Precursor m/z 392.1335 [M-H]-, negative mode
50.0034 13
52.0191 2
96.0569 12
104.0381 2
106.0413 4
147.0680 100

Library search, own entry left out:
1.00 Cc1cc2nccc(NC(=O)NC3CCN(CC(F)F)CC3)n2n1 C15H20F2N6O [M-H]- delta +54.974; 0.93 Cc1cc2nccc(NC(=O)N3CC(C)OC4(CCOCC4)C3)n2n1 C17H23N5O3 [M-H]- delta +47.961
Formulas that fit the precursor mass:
C17H29Cl2N3OS (-0.2 ppm), C18H18F3N5O2 (-1.2 ppm), C19H22F2N3O2P (-2.5 ppm), C21H20FN5S (-4.0 ppm); 64 CHNOPSFCl formulas within 5 ppm
What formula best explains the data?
C18H18F3N5O2
Resolved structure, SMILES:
Cc1cc2nccc(NC(=O)NCc3ccc(COCC(F)(F)F)cc3)n2n1
What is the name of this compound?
3-{2-methylpyrazolo[1,5-a]pyrimidin-7-yl}-1-({4-[(2,2,2-trifluoroethoxy)methyl]phenyl}methyl)urea
Instrument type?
Orbitrap ID-X
Collision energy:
NCE 60%
